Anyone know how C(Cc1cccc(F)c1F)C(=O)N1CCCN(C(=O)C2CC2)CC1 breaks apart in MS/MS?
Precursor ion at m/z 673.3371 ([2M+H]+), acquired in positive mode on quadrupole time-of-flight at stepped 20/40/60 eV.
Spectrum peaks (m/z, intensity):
- large: 337.1726
- medium: 169.1339 269.1464
- small: 101.1080
